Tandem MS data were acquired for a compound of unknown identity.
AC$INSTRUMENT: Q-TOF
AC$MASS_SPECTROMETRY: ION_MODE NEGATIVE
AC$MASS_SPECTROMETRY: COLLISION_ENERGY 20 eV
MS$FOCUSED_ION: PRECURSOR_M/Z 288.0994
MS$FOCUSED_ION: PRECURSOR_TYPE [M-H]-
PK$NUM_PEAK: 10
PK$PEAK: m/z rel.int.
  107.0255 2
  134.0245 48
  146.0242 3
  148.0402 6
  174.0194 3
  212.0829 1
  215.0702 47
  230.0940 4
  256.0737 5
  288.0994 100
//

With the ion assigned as [M-H]-, the free molecule has mass 288.0994 + 1.0073 = 289.1067.
Candidates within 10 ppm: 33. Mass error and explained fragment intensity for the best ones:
C14H15N3O4 +1.5 ppm, 100%
C9H16ClN7O2 +4.4 ppm, 97%
C8H16N7O3P +5.0 ppm, 100%
C12H12FN7O -7.1 ppm, 97%
Rather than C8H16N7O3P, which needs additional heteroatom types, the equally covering C14H15N3O4 is selected (+1.5 ppm, RDBE 9).
Identify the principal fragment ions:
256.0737 C13H10N3O3-, loss of methanol (CH4O)
230.0940 C12H12N3O2-, loss of C2H2O2
174.0194 C9H4NO3-, loss of C5H10N2O
148.0402 C8H6NO2-, loss of C6H8N2O2
146.0242 C8H4NO2-, loss of C6H10N2O2
134.0245 C7H4NO2-, loss of C7H10N2O2
The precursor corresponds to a C14H15N3O4 species with structure COC(=O)COc1cccc(NC(=O)Cn2cccn2)c1.
